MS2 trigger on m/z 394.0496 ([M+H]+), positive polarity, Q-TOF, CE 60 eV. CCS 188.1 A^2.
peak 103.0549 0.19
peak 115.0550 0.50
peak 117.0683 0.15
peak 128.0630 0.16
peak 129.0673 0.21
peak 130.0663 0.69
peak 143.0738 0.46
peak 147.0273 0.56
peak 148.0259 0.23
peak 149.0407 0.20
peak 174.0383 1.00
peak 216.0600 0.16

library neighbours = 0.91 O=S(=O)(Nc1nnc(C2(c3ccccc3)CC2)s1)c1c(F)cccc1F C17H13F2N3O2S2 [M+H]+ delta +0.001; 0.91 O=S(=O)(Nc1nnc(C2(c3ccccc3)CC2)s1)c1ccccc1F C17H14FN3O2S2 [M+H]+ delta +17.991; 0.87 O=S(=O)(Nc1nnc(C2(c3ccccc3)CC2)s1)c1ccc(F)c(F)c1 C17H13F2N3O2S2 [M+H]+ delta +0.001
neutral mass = 393.0417
candidate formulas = C17H13F2N3O2S2 (+1.5 ppm), C13H12N7O4PS (+3.6 ppm), C12H13F5NO6P (+5.7 ppm); 199 CHNOPSFCl formulas within 10 ppm
formula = C17H13F2N3O2S2
smiles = O=S(=O)(Nc1nnc(C2(c3ccccc3)CC2)s1)c1cc(F)cc(F)c1
